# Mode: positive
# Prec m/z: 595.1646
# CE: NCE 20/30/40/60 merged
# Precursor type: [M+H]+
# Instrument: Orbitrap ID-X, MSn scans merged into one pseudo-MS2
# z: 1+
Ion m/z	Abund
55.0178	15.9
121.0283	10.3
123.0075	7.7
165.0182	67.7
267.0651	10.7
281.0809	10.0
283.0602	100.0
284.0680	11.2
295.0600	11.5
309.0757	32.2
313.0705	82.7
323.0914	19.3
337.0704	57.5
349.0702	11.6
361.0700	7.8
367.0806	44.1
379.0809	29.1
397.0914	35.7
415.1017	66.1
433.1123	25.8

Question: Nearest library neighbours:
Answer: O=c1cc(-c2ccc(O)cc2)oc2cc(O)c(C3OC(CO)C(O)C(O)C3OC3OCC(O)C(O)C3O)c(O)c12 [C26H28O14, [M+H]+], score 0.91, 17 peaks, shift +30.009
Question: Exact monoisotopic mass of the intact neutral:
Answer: 594.1585
Question: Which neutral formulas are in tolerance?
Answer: C19H34Cl2F6N6S2 (+0.9 ppm), C23H34F4O9S2 (-1.2 ppm), C27H30O15 (-1.9 ppm), C31H37Cl2FO2S2 (-3.8 ppm); 449 CHNOPSFCl formulas within 5 ppm
Question: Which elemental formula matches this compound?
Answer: C27H30O15
Question: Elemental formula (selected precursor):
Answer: C27H31O15+
Question: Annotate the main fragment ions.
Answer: 415.1017 C21H19O9+, 313.0705 C17H13O6+, 283.0602 C16H11O5+
Question: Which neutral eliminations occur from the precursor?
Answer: C6H12O6 (a hexose) to 415.1017
Question: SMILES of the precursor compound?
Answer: O=c1cc(-c2ccc(O)cc2)oc2cc(OC3OC(CO)C(O)C(O)C3O)c(C3OC(CO)C(O)C(O)C3O)c(O)c12
Question: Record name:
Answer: Saponarin
Question: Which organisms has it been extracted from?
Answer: Plagiomnium cuspidatum, Hordeum vulgare, Bryonia dioica, Bryonia alba
